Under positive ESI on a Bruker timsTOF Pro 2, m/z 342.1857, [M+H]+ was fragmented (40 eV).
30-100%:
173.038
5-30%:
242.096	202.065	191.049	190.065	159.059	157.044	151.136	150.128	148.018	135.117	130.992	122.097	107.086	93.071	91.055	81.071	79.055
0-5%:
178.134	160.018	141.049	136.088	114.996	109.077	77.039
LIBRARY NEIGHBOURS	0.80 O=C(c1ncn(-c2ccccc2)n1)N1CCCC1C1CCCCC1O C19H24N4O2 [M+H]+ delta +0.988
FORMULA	C16H27N3O3S
FRAGMENTS	150.128 C10H16N+, 135.117 C10H15+, 130.992 C3H3N2O2S+, 107.086 C8H11+, 93.071 C7H9+
SMILES	C1(C2CCCCC2O)CCCN1S(=O)(=O)c1cn(C(C)C)cn1
